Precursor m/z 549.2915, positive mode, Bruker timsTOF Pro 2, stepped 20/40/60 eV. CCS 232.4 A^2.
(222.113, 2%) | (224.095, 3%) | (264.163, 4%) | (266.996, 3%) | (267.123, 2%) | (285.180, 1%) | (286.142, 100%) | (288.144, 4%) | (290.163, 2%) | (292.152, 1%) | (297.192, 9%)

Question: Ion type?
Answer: [2M+Na]+
Question: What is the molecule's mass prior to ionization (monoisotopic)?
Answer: 263.1521
Question: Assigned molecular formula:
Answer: C15H21NO3
Question: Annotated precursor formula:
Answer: C30H42N2NaO6+
Question: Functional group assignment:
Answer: amide; benzene ring
Question: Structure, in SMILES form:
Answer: CC(C)Oc1ccccc1NC(=O)C1OCCC1C
